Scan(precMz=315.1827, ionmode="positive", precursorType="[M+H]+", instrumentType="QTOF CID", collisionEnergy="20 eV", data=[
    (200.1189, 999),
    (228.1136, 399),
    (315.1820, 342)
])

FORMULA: C17H22N4O2
PRECURSOR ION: C17H23N4O2+
RDBE: 9
SMILES: n1c(NCC(=O)N2CCOCC2)cc(C)n1-c1ccc(C)cc1
NAME: 2-{[5-methyl-1-(4-methylphenyl)-1H-pyrazol-3-yl]amino}-1-(morpholin-4-yl)ethan-1-one
